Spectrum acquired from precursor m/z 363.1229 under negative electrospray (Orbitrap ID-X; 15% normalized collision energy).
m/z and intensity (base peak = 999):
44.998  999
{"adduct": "[M+HCOO]-", "formula": "C16H19ClN4O", "precursor_ion": "C17H20ClN4O3-", "smiles": "O=C(NCc1cn2cc(Cl)ccc2n1)C1CC12CCNCC2"}
